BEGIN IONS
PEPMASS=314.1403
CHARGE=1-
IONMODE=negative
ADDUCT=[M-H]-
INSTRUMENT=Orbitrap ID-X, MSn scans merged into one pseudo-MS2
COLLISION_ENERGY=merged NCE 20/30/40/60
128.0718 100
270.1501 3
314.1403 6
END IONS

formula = C18H21NO4
precursor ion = C18H20NO4-
fragments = 128.0718 C6H10NO2-
smiles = Cc1ccc2c(CC(=O)N3CCCC(C(=O)O)C3)coc2c1C
